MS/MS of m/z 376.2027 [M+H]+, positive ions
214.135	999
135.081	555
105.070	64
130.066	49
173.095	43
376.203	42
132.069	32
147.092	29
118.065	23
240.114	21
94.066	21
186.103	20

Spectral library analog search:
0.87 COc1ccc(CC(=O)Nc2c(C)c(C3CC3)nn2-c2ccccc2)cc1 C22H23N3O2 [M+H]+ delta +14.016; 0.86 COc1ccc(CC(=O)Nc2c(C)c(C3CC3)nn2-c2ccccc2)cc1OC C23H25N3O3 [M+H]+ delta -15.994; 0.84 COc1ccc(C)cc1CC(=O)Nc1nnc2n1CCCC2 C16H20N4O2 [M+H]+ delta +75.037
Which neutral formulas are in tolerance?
C23H25N3O2 (+2.0 ppm), C17H33ClF3NS (-5.4 ppm), C18H31FNO4P (-5.5 ppm), C10H30ClN9O2S (+6.0 ppm), C12H31ClFN7OS (-7.8 ppm); 59 CHNOPSFCl formulas within 10 ppm
Formula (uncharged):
C23H25N3O2
Single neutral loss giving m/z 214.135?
C10H10O2
Structure, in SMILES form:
COc1ccc(C(C)C(=O)Nc2c(C)c(C3CC3)nn2-c2ccccc2)cc1
MS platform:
Bruker timsTOF Pro 2
Collision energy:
40 eV
Collision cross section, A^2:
192.7
